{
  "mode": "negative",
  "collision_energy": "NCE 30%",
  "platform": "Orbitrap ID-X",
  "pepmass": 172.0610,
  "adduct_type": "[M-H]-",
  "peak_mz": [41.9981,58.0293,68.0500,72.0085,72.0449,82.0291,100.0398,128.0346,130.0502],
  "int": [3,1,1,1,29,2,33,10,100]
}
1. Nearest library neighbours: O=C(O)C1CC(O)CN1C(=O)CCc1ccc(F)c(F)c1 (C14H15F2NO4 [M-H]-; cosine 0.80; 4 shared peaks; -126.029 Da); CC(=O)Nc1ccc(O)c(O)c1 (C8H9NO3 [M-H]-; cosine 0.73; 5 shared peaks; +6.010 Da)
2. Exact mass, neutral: 173.0688
3. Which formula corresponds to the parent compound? C7H11NO4
4. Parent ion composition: C7H10NO4-
5. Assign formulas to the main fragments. 130.0502 C5H8NO3-, 128.0346 C5H6NO3-, 100.0398 C4H6NO2-, 72.0449 C3H6NO-, 41.9981 CNO-
6. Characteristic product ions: 41.9981 = cyanate
7. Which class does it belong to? Carboxylic acids and derivatives / Amino acids, peptides, and analogues
8. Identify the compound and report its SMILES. CC(=O)N1CC(O)CC1C(=O)O
